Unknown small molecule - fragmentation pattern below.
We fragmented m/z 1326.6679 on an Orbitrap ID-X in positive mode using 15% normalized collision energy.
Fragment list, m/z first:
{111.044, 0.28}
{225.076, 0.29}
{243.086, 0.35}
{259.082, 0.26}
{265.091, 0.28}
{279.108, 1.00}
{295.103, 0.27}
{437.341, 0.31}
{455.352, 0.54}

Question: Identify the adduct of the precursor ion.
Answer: [M+NH4]+
Question: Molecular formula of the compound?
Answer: C62H100O29
Question: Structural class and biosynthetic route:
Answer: Terpenoids > Triterpenoids > Oleanane triterpenoids
Question: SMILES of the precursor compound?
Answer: CC1OC(OC2C(OC(=O)C34CCC(C)(C)CC3C3=CCC5C6(C)CCC(OC7OC(COC8OCC(O)C(O)C8O)C(O)C(O)C7O)C(C)(C)C6CCC5(C)C3(C)CC4O)OCC(O)C2O)C(O)C(O)C1OC1OCC(O)C(OC2OCC(O)C(O)C2O)C1O
Question: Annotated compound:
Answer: Astersaponin F
